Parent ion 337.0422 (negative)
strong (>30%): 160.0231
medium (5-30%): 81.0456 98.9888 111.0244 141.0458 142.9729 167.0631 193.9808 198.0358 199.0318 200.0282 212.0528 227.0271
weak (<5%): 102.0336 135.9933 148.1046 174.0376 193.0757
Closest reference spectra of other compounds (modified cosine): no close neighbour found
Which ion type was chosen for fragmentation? [M-H]-
MolecularFormula: C15H15ClN2O3S
Can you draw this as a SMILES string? CCC(C)(NC(=O)c1csc(-c2ccccc2Cl)n1)C(=O)O
Name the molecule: 2-{[2-(2-chlorophenyl)-1,3-thiazol-4-yl]formamido}-2-methylbutanoic acid
Instrument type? Bruker timsTOF Pro 2
Energy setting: 60 eV
CCS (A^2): 183.8
